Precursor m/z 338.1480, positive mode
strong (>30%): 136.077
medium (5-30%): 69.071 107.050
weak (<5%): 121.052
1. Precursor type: [M+Na]+
2. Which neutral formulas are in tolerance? C12H24F3N3OS (-1.4 ppm), C17H21N3O3 (+1.5 ppm), C14H22FN3O4 (-2.1 ppm), C15H26NO4P (-3.7 ppm), C16H26ClNO3 (-4.3 ppm); 34 CHNOPSFCl formulas within 10 ppm
3. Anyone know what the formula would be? C17H21N3O3
4. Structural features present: amide, methoxy, benzene ring
5. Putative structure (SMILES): COc1ccccc1C(NC(=O)C1CCCC1)c1noc(C)n1
6. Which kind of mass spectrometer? Bruker timsTOF Pro 2
7. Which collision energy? 40 eV
8. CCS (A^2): 182.8
